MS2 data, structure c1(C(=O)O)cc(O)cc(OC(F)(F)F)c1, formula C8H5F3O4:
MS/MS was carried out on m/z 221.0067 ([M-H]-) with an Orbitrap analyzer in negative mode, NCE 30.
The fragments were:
**low, <5%** 63.0235 [C5H3-]
**mid, 5-30%** 111.0248, 221.0063 [C8H4F3O4-]
**high, >30%** 91.0185 [C6H3O-], 84.9902 [CF3O-]
